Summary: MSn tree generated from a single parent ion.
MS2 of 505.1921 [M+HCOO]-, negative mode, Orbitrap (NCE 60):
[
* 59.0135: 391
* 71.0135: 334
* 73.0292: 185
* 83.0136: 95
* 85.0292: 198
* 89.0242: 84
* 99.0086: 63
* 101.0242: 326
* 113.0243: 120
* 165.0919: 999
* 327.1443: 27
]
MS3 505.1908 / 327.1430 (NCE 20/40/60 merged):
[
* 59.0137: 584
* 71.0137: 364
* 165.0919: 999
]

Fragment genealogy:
C22H33O13-, minus C6H10O6 gives C16H23O7-
formula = C21H32O11
class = Fatty acyl glycosides
smiles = CC(CCc1ccc(O)cc1)OC1OC(COC2OCC(O)(CO)C2O)C(O)C(O)C1O
reported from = Parthenocissus tricuspidata, Betula pubescens, Betula platyphylla, Acer maximowiczianum and others
